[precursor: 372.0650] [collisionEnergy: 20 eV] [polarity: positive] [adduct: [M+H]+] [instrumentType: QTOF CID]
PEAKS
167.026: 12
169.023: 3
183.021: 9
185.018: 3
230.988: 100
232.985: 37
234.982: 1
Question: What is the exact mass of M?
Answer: 371.0570
Question: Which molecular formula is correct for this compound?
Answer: C14H17ClF3NO3S
Question: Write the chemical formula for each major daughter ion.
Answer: 230.988 C9H8ClO3S+
Question: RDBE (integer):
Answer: 5
Question: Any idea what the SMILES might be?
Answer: CCC(CC(F)(F)F)NS(=O)(=O)c1cc(Cl)c2c(c1)CC(C)O2
